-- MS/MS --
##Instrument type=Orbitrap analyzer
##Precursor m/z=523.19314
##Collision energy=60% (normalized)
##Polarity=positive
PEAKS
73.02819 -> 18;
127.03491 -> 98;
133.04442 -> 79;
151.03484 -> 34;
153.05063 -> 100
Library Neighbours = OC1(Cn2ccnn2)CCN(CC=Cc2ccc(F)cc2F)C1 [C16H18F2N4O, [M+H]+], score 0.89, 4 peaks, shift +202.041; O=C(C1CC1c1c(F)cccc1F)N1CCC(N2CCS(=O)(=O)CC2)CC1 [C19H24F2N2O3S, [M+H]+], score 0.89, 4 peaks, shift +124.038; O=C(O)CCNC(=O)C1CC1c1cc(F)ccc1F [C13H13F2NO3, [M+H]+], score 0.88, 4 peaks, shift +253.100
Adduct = [M+H]+
Neutral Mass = 522.1861
Candidate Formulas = C23H28F2N6O4S (-0.4 ppm), C17H28ClFN10O6 (-1.4 ppm), C20H28FN10O2PS (+3.7 ppm); 217 CHNOPSFCl formulas within 5 ppm
Formula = C23H28F2N6O4S
Class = Triazolopyrimidines
Groups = alcohol, thioether, benzene ring, pyrimidine, aryl fluoride
Smiles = CCCSc1nc(NC2CC2c2ccc(F)c(F)c2)c2nnn(C3CC(OCCO)C(O)C3O)c2n1
Name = Ticagrelor
